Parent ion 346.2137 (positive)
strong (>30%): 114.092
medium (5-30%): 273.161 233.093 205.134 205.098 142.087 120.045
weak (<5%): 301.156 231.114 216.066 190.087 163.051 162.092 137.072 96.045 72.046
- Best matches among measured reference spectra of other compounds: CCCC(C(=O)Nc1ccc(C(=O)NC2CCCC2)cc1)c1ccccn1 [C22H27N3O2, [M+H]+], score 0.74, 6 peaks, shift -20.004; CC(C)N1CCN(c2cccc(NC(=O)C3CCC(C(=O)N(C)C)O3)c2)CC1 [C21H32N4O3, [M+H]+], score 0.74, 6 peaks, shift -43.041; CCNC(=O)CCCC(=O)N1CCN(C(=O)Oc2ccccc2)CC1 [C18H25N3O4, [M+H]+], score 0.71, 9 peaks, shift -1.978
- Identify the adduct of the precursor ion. [M+H]+
- Give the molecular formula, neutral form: C19H27N3O3
- Proposed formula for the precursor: C19H28N3O3+
- Please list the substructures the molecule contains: amide, benzene ring
- Write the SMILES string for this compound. CCNC(=O)CCCC(=O)Nc1ccc(C(=O)NC2CCCC2)cc1
- MS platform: Bruker timsTOF Pro 2
- CE: 40 eV
- CCS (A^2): 202.0
